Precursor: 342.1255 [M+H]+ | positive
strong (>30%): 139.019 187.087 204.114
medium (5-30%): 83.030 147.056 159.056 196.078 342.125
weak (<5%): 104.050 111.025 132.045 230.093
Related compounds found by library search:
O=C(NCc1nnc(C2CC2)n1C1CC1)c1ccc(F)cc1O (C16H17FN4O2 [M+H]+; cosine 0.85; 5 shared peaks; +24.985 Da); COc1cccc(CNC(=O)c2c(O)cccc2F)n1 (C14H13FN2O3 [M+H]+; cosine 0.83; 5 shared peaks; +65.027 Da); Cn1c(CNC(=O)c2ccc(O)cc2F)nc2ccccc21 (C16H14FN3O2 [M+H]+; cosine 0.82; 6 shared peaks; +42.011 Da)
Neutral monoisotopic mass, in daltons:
341.1176
Candidate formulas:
C18H16FN3O3 (+1.9 ppm), C7H19ClF3N7O3 (-2.3 ppm), C15H23ClF3NS (-2.8 ppm), C15H20FN3O3S (-8.0 ppm); 65 CHNOPSFCl formulas within 10 ppm
What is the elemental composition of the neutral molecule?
C18H16FN3O3
Elucidated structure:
CC(Cn1ncc2ccccc2c1=O)NC(=O)c1ccc(F)cc1O
Instrument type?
Bruker timsTOF Pro 2
Energy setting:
20/40/60 eV combined
Collision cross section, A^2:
176.5
